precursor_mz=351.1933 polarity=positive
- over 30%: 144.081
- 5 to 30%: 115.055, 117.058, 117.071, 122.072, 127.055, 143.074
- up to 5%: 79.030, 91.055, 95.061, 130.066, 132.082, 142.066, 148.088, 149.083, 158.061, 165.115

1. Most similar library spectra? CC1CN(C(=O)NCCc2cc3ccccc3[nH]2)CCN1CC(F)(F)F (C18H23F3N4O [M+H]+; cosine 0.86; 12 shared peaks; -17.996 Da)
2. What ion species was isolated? [M+H]+
3. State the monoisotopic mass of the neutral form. 350.1855
4. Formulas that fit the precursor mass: C19H22N6O (+1.5 ppm), C14H22F4N6 (+5.2 ppm), C15H27F5O3 (-5.7 ppm), C16H32ClN2O2P (-8.5 ppm); 43 CHNOPSFCl formulas within 10 ppm
5. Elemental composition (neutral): C19H22N6O
6. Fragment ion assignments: 144.081 C10H10N+; 143.074 C10H9N+; 127.055 C10H7+; 122.072 C6H8N3+; 115.055 C9H7+
7. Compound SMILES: O=C(NCCc1cc2ccccc2[nH]1)N1CCN(c2cnccn2)CC1
8. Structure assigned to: N-[2-(1H-indol-2-yl)ethyl]-4-(pyrazin-2-yl)piperazine-1-carboxamide
9. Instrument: Bruker timsTOF Pro 2
10. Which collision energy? 60 eV
11. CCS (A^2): 181.2
